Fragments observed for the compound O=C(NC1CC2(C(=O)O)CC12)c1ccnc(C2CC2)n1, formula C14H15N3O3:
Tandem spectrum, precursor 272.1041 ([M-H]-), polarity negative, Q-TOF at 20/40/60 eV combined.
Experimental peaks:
65.040:12 80.051:2 91.030:14 119.062:31 162.067:100 200.119:3 228.115:16 272.104:52
Collision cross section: 172.8
